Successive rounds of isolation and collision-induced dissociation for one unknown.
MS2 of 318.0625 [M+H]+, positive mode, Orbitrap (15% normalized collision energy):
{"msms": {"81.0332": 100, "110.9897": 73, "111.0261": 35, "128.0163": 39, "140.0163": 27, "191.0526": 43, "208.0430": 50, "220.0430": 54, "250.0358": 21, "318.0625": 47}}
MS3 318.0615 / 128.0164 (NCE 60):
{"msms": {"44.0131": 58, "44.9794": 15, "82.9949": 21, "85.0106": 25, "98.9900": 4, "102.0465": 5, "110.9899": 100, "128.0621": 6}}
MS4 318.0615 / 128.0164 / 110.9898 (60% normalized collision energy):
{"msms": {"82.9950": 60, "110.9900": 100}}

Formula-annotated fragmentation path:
C16H16NO2S2+, minus C11H10OS gives C5H6NOS+, minus H3N gives C5H3OS+
{"formula": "C16H15NO2S2", "smiles": "O=C(c1cccs1)N(CCc1cccs1)Cc1ccoc1"}
